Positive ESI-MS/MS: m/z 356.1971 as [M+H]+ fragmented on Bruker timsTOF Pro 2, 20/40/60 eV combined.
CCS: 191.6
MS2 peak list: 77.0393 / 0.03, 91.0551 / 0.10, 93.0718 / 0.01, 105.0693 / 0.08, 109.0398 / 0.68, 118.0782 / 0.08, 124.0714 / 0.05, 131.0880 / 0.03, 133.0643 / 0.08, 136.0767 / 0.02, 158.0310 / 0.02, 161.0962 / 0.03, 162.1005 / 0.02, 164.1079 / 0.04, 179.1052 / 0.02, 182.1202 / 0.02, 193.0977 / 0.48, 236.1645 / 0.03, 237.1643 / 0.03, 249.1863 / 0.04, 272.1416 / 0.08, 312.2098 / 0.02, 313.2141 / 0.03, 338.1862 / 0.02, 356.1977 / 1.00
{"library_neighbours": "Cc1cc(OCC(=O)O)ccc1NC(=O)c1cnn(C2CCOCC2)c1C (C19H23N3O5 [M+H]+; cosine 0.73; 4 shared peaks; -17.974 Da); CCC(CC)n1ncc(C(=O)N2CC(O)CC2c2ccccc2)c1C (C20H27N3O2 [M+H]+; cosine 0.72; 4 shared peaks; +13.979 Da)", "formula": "C20H25N3O3", "diagnostic_ions": "77.0393 = phenyl", "groups": "amide, benzene ring, pyrrolidine, pyrazole", "smiles": "Cc1c(C(=O)N2CCC(Oc3ccccc3)C2)cnn1C1CCOCC1"}
